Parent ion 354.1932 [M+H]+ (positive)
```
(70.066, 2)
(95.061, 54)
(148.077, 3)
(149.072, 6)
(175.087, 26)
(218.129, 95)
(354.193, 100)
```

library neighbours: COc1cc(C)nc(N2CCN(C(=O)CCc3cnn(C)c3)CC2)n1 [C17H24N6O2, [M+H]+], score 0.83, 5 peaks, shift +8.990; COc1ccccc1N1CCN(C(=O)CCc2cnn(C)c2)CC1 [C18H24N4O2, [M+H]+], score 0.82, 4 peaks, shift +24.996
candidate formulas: C14H26F3N5S (-0.5 ppm), C19H23N5O2 (+2.1 ppm), C11H24F5N5O2 (+2.6 ppm), C11H28ClN9S (-5.0 ppm); 34 CHNOPSFCl formulas within 10 ppm
formula: C19H23N5O2
precursor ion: C19H24N5O2+
name: 1-[4-(5-methyl-1,3-benzoxazol-2-yl)piperazin-1-yl]-3-(1-methyl-1H-pyrazol-4-yl)propan-1-one
smiles: Cc1ccc2oc(N3CCN(C(=O)CCc4cnn(C)c4)CC3)nc2c1
instrument: Bruker timsTOF Pro 2
collision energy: stepped 20/40/60 eV
ccs: 180.3
